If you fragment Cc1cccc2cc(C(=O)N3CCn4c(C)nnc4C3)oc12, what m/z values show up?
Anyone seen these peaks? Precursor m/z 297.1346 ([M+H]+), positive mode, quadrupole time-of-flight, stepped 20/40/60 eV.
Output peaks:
big peaks [above 30% of base peak]: 103.055; 159.045; 297.135
mid-size peaks [5-30%]: 77.039
small peaks [below 5%]: 96.056; 137.083
